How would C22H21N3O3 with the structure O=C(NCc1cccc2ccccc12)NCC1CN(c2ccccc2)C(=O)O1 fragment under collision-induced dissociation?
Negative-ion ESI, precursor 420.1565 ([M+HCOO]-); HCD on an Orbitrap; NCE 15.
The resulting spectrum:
{"m_z": [44.998,330.160,191.082,420.156,374.150], "rel": [1000,780,572,165,76], "assignment": ["CHO2-","C21H20N3O-","","","C22H20N3O3-"]}
